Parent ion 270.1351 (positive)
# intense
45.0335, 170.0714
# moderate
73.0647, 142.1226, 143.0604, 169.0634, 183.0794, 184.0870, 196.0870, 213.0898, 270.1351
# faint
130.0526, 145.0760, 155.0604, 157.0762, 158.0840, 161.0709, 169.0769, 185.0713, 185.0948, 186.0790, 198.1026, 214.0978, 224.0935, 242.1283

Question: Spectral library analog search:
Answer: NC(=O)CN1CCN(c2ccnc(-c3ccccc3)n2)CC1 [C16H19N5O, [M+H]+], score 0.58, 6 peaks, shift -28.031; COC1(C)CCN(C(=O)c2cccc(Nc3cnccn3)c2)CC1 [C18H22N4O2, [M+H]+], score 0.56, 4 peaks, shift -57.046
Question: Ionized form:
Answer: [M+H]+
Question: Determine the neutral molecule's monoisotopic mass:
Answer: 269.1277
Question: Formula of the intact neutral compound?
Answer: C14H15N5O
Question: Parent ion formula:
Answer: C14H16N5O+
Question: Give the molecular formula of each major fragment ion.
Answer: 130.0526 C8H6N2+; 73.0647 C4H9O+; 45.0335 C2H5O+
Question: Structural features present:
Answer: benzene ring
Question: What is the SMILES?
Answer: CCOCCn1cc(-c2cnc3ccccc3n2)nn1
Question: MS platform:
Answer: Orbitrap ID-X
Question: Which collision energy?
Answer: NCE 30%
